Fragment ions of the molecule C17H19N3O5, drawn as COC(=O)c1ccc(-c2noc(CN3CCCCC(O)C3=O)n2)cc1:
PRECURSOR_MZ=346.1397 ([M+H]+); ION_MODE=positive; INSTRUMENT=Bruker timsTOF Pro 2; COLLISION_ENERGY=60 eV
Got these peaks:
m/z=85.066 | h=0.724 | assignment=C5H9O+; m/z=94.066 | h=0.214 | assignment=C6H8N+; m/z=96.082 | h=0.412 | assignment=C6H10N+; m/z=103.019 | h=0.179 | assignment=C7H3O+; m/z=114.092 | h=1.000 | assignment=C6H12NO+; m/z=119.013 | h=0.147 | assignment=C7H3O2+; m/z=120.021 | h=0.239 | assignment=C5H2N3O+; m/z=135.045 | h=0.292 | assignment=C8H7O2+
CCS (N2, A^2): 190.4
